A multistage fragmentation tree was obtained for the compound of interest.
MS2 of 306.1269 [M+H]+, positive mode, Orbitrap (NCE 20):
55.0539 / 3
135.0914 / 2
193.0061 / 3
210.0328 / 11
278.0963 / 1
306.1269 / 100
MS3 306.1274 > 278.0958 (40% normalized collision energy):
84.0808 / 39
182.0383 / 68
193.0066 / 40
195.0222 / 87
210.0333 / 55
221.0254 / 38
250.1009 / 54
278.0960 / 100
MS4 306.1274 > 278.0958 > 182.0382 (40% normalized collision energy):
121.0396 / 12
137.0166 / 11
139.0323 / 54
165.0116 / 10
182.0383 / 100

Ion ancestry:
C15H20N3O2S+ -(C2H4)-> C13H16N3O2S+ -(C6H8O)-> C7H8N3OS+
formula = C15H19N3O2S
smiles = CCC1(CNC(=O)c2cnc3c(c2)NC(=O)CS3)CCC1
